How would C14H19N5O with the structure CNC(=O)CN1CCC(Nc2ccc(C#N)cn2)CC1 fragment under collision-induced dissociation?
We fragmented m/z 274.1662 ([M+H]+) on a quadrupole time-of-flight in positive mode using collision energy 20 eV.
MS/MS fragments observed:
ProductMz: 155.1187; 274.1668; 96.0809; 172.0876; 215.1298; 101.0711; 186.1030; 124.0761
intensity: 100; 83; 52; 34; 30; 27; 7; 7
CCS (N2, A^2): 167.1
